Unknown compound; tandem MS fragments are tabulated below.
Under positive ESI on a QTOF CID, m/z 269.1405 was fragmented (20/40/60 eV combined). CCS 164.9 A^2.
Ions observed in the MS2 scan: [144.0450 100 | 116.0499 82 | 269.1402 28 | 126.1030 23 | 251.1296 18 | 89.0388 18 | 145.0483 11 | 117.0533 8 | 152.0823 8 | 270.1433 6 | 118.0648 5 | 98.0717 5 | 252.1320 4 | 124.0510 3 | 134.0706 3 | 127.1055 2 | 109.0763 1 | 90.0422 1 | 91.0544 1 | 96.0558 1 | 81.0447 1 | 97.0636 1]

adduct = [M+H]+
formula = C15H16N4O
smiles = c1(C)c(NC(=O)c2cccc3cc[nH]c23)n[nH]c1CC
